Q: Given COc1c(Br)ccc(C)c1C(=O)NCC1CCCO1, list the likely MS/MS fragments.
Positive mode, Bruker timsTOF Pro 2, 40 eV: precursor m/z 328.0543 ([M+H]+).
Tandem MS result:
226.971 <1000>, 211.947 <508>, 183.951 <32>, 168.965 <153>, 133.029 <55>, 120.058 <47>, 92.063 <50>, 91.055 <45>, 90.048 <36>
